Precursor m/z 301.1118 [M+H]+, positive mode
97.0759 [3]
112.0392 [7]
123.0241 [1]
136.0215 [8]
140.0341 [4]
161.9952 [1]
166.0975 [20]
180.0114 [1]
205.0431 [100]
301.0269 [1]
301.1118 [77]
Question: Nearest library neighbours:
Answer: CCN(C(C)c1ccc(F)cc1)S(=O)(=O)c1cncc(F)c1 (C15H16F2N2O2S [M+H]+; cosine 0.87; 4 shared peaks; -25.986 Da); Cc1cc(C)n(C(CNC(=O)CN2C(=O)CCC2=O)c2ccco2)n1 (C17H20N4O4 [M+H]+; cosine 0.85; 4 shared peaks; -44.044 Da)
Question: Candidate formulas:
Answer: C15H16N4OS (+0.1 ppm), C11H21FO6S (+0.8 ppm), C7H18ClFN8S (-0.8 ppm), C10H20O10 (-3.7 ppm), C10H16F4N4S (+4.5 ppm); 19 CHNOPSFCl formulas within 5 ppm
Question: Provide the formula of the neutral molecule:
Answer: C15H16N4OS
Question: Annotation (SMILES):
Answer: Cc1cc(C)n(CCNC(=O)c2nc3ccccc3s2)n1
Question: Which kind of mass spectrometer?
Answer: Orbitrap ID-X
Question: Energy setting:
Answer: NCE 20
